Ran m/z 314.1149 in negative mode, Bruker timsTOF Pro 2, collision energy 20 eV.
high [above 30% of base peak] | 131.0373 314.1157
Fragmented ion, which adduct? [M-H]-
What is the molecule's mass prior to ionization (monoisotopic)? 315.1219
Neutral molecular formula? C16H17N3O4
Fragment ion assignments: 131.0373 C8H5NO-
Ring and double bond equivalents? 10
Best-matching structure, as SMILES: COC1(c2nnc(COc3ccc4[nH]ccc4c3)o2)CCOC1
